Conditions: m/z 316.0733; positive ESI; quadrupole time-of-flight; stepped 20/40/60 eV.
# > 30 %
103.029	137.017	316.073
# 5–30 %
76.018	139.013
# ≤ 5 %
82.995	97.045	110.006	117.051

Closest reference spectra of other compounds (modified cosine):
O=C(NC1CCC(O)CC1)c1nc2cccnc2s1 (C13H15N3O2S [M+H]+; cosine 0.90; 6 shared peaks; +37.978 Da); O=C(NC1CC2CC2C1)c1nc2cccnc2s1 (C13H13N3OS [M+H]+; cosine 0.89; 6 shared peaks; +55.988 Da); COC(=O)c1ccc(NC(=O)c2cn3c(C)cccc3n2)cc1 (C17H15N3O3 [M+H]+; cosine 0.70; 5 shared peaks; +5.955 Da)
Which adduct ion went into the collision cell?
[M+H]+
Formula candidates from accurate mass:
C13H12F3N3OS (+2.2 ppm), C7H15ClFN7O2S (-6.4 ppm), C10H13N5O5S (+7.2 ppm); 64 CHNOPSFCl formulas within 10 ppm
Which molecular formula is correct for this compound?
C13H12F3N3OS
What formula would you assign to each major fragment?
137.017 C6H5N2S+; 97.045 C6H6F+
Putative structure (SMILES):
CC(NC(=O)c1nc2cccnc2s1)(C1CC1)C(F)(F)F
